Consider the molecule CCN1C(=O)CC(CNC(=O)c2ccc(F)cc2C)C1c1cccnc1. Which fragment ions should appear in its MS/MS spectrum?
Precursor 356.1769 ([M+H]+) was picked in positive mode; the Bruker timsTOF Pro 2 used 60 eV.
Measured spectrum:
83.031	123
109.046	999	C7H6F+
118.066	69
137.041	526	C8H6FO+
Collision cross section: 191.8
